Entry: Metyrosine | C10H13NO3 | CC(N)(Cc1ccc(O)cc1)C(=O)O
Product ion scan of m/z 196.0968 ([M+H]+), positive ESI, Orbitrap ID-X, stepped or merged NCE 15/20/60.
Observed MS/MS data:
• 55.0177 — 2 [C3H3O+]
• 56.0493 — 5 [C3H6N+]
• 77.0384 — 4 [C6H5+]
• 79.0540 — 9 [C6H7+]
• 95.0489 — 89 [C6H7O+]
• 103.0541 — 5 [C8H7+]
• 105.0697 — 38 [C8H9+]
• 107.0490 — 19 [C7H7O+]
• 115.0541 — 2 [C9H7+]
• 123.0439 — 100
• 133.0648 — 14 [C9H9O+]
• 135.0679 — 3 [C8H9NO+]
• 135.0804 — 4 [C9H11O+]
• 150.0913 — 92 [C9H12NO+]
• 179.0705 — 41 [C10H11O3+]
• 196.0971 — 23 [C10H14NO3+]
